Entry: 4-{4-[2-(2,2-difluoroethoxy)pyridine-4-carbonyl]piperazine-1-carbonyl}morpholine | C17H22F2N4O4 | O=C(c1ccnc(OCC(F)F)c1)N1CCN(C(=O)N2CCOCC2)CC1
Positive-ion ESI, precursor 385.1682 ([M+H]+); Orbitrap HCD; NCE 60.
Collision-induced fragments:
strong (>30%): 70.0286 186.0362 114.0549 176.0519
medium (5-30%): 42.0339 65.0197 160.0568 83.0291
weak (<5%): 106.0287 122.0236 96.0444 85.0284
